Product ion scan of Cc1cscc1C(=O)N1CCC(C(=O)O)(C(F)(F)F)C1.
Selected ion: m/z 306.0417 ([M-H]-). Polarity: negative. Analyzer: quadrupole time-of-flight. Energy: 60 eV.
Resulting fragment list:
intense, 30-100%: 68.995 [CF3-] 97.013 122.005 159.015 174.002 [C9H4NOS-]. moderate, 5-30%: 173.029. faint, 0-5%: 175.072.
CCS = 242.9
